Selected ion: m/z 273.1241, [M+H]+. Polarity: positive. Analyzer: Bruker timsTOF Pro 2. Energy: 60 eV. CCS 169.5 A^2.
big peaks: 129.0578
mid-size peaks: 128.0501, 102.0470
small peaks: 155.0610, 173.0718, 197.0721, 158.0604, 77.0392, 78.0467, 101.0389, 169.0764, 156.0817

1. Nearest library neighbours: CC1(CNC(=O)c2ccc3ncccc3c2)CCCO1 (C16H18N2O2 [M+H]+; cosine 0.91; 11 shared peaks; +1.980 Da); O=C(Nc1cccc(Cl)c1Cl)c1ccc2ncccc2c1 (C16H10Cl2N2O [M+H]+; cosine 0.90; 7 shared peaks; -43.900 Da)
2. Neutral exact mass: 272.1161
3. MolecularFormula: C15H16N2O3
4. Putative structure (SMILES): O=C(NC(C(=O)O)C(C)C)c1ccc2ncccc2c1
